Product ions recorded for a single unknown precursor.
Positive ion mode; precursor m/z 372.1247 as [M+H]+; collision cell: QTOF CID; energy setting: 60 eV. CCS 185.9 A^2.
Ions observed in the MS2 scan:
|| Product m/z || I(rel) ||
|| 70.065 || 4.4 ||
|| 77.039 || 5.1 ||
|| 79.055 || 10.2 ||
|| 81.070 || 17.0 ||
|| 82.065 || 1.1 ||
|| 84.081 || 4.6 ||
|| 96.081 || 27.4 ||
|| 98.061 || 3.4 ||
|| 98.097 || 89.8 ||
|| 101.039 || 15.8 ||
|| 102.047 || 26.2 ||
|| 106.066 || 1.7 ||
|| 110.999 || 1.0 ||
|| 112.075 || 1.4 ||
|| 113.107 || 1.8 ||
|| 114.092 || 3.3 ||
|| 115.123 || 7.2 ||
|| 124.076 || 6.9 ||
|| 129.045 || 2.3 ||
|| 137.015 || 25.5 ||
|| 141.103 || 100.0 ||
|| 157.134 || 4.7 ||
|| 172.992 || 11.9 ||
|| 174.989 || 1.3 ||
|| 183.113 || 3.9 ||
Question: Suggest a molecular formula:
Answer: C17H23Cl2N3O2
Question: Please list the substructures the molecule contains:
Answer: amide; urea; benzene ring; piperidine; aryl chloride
Question: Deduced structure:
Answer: CC(=O)NCC1CCCN(C(=O)NC(C)c2cc(Cl)ccc2Cl)C1
